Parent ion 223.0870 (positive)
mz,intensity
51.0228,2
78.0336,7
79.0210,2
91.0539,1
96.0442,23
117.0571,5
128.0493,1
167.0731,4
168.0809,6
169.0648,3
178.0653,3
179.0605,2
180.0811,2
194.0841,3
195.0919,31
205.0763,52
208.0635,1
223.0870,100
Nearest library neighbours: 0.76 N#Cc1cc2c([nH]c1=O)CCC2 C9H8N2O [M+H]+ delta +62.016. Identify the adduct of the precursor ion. [M+H]+. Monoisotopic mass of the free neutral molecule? 222.0793. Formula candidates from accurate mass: C6H12ClFN6 (+0.6 ppm), C14H10N2O (+1.8 ppm), C11H11FN2O2 (-3.3 ppm), C6H14N4O3S (+4.8 ppm). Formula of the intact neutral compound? C14H10N2O. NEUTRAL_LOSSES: H2O (water) to 205.0763; CO (carbon monoxide) to 195.0919; CH3NO (formamide (or NH3 + CO)) to 178.0653. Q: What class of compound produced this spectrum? Indolines. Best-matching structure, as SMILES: O=C1Nc2ccccc2C1=Cc1ccccn1. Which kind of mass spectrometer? Orbitrap ID-X. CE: NCE 20/45/60 merged.
